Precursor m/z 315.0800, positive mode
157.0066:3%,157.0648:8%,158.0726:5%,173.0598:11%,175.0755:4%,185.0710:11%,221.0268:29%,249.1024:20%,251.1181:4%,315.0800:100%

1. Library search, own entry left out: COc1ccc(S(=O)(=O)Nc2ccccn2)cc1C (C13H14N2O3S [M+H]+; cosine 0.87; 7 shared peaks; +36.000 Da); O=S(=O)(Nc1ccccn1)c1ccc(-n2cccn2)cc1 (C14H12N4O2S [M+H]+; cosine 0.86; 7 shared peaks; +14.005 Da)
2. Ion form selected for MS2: [M+H]+
3. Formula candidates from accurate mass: C16H14N2O3S (+0.7 ppm), C9H14N8OS2 (-1.5 ppm), C16H12ClFN4 (-2.3 ppm); 35 CHNOPSFCl formulas within 5 ppm
4. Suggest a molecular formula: C16H14N2O3S
5. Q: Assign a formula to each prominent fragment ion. 221.0268 C11H9O3S+; 158.0726 C11H10O+; 157.0648 C11H9O+
6. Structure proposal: COc1ccc2cc(S(=O)(=O)Nc3ccccn3)ccc2c1
7. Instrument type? Orbitrap ID-X
8. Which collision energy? NCE 20%
